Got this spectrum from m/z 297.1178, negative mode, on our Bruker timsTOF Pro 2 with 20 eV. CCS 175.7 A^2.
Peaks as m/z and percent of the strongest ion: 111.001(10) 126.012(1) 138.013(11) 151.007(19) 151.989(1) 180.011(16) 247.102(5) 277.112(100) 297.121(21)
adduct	[M-H]-
precursor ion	C15H19ClFN2O-
neutral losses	FH (hydrogen fluoride) to 277.112
formula	C15H20ClFN2O
groups	amide; aniline nitrogen; benzene ring; aryl fluoride; aryl chloride
smiles	C1CC(C)CCC1NC(=O)CNc1ccc(Cl)cc1F
